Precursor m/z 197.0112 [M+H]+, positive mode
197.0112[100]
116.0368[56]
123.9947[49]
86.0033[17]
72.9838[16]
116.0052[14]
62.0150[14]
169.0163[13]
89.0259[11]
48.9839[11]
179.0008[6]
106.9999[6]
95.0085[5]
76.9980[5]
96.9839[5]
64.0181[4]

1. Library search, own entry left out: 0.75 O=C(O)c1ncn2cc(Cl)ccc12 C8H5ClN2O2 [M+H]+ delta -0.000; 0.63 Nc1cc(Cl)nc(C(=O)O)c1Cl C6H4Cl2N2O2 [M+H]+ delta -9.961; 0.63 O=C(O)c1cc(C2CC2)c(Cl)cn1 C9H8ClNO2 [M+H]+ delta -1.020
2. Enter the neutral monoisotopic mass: 196.0040
3. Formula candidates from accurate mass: C8H5ClN2O2 (-0.2 ppm), C5H8O6S (-1.2 ppm), C6HFN4O3 (+3.3 ppm); 5 CHNOPSFCl formulas within 5 ppm
4. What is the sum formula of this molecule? C8H5ClN2O2
5. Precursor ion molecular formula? C8H6ClN2O2+
6. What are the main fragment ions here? 179.0008 C8H4ClN2O+; 169.0163 C7H6ClN2O+; 116.0368 C7H4N2+
7. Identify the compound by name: 4-Chloropyrazolo[1,5-a]pyridine-2-carboxylic acid
8. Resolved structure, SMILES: O=C(O)c1cc2c(Cl)cccn2n1
9. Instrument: Orbitrap ID-X, MSn scans merged into one pseudo-MS2
10. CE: NCE 20/40/60 merged
